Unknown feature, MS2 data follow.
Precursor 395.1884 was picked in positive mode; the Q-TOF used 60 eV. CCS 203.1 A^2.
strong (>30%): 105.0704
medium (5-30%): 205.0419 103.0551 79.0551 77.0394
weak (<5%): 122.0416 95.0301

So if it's [M+H]+, the molecule itself is 395.1884 - 1.0073 = 394.1811 Da.
Taking C22H23FN4O2 from the 99 candidates at 10 ppm (+1.6 ppm error, RDBE 13).
Peak-by-peak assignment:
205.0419 C10H6FN2O2+, loss of C12H18N2
105.0704 C8H9+, loss of C14H15FN4O2
The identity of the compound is Cc1ccccc1CN1CCN(C(=O)c2nn(-c3ccc(F)cc3)cc2O)CC1, formula C22H23FN4O2.
Remember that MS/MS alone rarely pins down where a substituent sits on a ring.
